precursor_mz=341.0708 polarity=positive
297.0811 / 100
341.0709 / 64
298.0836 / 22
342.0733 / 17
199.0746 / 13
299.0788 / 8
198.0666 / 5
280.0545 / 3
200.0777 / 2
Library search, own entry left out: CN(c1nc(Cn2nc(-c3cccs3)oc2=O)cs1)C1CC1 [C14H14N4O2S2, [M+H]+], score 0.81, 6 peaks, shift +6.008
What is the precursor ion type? [M+H]+
What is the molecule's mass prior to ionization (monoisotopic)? 340.0630
Assigned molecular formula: C16H12N4O3S
Major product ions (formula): 297.0811 C15H13N4OS+
Give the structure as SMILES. Cc1cccn2c(=O)cc(Cn3nc(-c4cccs4)oc3=O)nc12
Exam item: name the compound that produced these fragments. 3-({9-methyl-4-oxo-4H-pyrido[1,2-a]pyrimidin-2-yl}methyl)-5-(thiophen-2-yl)-2,3-dihydro-1,3,4-oxadiazol-2-one
MS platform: Bruker timsTOF Pro 2
CE: 20 eV
CCS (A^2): 176.0
